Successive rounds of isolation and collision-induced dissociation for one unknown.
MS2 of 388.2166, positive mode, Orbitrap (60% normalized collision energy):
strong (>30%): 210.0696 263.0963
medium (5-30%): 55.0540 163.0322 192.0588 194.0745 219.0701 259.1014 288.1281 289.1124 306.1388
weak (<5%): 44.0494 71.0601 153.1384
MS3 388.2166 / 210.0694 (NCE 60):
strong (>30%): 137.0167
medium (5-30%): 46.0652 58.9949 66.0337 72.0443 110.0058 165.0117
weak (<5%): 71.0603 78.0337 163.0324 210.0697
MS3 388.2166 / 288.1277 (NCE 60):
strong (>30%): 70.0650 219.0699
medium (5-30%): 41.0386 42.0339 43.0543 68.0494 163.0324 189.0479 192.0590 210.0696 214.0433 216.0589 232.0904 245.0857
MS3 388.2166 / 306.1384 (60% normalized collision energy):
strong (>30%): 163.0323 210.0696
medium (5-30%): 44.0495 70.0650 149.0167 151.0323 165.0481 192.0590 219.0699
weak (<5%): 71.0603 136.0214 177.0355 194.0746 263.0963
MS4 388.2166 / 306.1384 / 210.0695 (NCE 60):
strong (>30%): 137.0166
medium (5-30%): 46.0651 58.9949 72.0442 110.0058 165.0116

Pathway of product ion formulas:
C20H30N5OS+, minus C6H12O gives C14H18N5S+
C20H30N5OS+, minus C6H10 gives C14H20N5OS+
- Ion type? [M+H]+
- State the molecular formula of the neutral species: C20H29N5OS
- Can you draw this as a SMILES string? Cc1scc2nc(C(=O)N3CCN(C4CCCCC4)CC3)nc(N(C)C)c12
- Name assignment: 2-(4-CYCLOHEXYLPIPERAZINE-1-CARBONYL)-N,N,5-TRIMETHYLTHIENO[3,4-D]PYRIMIDIN-4-AMINE
